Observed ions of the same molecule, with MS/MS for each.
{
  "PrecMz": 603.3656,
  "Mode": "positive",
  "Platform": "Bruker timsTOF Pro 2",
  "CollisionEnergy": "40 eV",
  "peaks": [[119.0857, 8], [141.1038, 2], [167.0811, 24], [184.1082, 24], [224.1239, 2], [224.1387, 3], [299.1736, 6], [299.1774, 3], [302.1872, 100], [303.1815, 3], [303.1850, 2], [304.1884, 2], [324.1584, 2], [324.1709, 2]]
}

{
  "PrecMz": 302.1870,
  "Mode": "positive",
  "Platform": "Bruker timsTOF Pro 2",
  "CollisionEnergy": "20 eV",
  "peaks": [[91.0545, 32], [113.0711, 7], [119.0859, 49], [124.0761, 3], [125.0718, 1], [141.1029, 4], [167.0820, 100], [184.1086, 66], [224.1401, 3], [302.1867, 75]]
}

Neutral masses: 301.1792 from 603.3656 as [2M+H]+, 301.1797 from 302.1870 as [M+H]+.
Question: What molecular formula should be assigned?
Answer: C17H23N3O2
Question: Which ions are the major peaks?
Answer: from the [M+H]+ precursor, 184.1086 C8H14N3O2+, 167.0820 C8H11N2O2+, 119.0859 C9H11+, 113.0711 C5H9N2O+, 91.0545 C7H7+
Question: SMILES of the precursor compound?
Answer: CCC(NC(=O)N1CCC2(CNC(=O)C2)C1)c1ccccc1
Question: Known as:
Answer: 8-oxo-N-[(1S)-1-phenylpropyl]-2,7-diazaspiro[4.4]nonane-2-carboxamide
